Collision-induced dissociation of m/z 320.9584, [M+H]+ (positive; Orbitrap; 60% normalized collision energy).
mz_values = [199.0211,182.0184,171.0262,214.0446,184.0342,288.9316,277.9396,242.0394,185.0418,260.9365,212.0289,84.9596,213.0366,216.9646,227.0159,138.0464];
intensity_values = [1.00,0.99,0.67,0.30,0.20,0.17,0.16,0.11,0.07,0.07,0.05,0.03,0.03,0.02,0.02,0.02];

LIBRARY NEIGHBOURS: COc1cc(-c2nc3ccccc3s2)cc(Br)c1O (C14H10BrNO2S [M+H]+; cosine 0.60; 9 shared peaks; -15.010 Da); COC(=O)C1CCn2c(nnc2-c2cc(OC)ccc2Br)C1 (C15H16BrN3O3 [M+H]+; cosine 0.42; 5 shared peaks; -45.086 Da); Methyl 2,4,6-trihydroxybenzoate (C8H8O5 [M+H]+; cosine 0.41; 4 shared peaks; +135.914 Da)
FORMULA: C14H9BrO2S
PRECURSOR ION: C14H10BrO2S+
FRAGMENTS: 288.9316 C13H6BrOS+; 214.0446 C13H10OS+; 199.0211 C12H7OS+; 184.0342 C12H8S+; 182.0184 C12H6S+
NAME: 2-Bromo-10-methoxy-1-thiabenzo[f]azulen-4-one
SMILES: COc1cc2ccccc2c(=O)c2cc(Br)sc12
